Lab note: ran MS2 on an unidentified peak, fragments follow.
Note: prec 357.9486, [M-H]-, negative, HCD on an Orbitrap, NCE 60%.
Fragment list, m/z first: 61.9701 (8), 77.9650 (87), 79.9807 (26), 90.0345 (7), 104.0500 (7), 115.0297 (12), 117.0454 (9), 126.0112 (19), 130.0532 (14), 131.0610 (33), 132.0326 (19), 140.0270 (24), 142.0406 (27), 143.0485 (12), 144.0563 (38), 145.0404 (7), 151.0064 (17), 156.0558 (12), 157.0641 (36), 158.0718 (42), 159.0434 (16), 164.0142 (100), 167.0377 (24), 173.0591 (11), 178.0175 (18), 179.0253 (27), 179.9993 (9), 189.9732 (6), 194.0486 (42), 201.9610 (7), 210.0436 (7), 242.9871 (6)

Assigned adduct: [M-H]-. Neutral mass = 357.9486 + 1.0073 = 358.9559 Da.
Searched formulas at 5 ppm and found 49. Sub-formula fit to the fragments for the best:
C8H11ClN3O5PS2 -2.1 ppm, 86%
C9H11Cl2N3O4S2 -2.6 ppm, 95%
C9H8Cl2FN3O5S +3.6 ppm, 91%
C8H8ClFN3O6PS +4.1 ppm, 76%
Best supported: C9H11Cl2N3O4S2, mass error -2.6 ppm, RDBE 5.
Here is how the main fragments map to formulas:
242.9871 C8H6ClN3O2S-, loss of CH4ClO2S
189.9732 C6H5ClNO2S-, loss of C3H5ClN2O2S
126.0112 C6H5ClN-, loss of C3H5ClN2O4S2
90.0345 C6H4N-, loss of C3H6Cl2N2O4S2
79.9807 H2NO2S-, loss of C9H8Cl2N2O2S
77.9650 NO2S-, loss of C9H10Cl2N2O2S
61.9701 NOS-, loss of C9H10Cl2N2O3S
Which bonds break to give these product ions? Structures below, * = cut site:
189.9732 *c1cc(Cl)c(S(N)(=O)=O)cc1*
79.9807 *S(N)(=O)=O
77.9650 *S(N)(=O)=O
What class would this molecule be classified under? Thiadiazines / Benzothiadiazines
Name: methyclothiazide; Formula: C9H11Cl2N3O4S2; SMILES: O=S1(=O)c2cc(S(N)(=O)=O)c(Cl)cc2NC(CCl)N1C
